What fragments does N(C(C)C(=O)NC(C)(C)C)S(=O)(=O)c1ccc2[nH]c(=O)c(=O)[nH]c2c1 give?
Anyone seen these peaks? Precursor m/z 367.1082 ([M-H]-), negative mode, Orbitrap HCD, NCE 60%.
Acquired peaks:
41.9981[41]
63.9619[59]
64.9697[97]
107.0246[74]
132.0323[649]
133.0401[999]
135.0193[110]
147.0431[126]
148.0272[362]
148.0505[48]
160.0271[137]
161.0358[29]
195.9942[31]
197.0015[74]
212.0128[250]
